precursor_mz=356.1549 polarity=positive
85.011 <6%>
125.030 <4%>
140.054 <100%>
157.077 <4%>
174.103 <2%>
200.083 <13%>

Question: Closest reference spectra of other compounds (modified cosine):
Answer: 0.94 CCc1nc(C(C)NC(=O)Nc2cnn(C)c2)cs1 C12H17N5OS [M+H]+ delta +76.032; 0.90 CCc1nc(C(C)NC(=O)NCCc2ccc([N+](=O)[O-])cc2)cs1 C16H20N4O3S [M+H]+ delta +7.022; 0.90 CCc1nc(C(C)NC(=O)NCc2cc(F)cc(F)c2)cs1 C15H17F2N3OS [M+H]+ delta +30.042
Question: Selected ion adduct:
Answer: [M+H]+
Question: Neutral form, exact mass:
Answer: 355.1467
Question: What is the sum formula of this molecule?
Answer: C18H21N5OS
Question: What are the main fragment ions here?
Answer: 200.083 C11H10N3O+; 157.077 C10H9N2+; 140.054 C7H10NS+; 125.030 C6H7NS+
Question: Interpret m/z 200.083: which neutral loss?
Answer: C7H12N2S
Question: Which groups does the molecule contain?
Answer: urea, benzene ring, pyrazole, thiazole
Question: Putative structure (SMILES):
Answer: c1ccccc1-n1ncc(NC(=O)NC(C)c2csc(CC)n2)c1C
Question: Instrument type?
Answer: Bruker timsTOF Pro 2
Question: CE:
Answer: 40 eV
Question: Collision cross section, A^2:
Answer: 189.8
